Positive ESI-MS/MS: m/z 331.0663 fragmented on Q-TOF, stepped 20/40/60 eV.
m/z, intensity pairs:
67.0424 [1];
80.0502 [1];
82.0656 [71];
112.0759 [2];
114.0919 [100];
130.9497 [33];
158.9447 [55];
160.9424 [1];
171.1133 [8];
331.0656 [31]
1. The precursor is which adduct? [M+H]+
2. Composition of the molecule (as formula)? C13H19BrN2O3
3. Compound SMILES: COC1CC(C(=O)N(C)Cc2ccc(Br)o2)N(C)C1
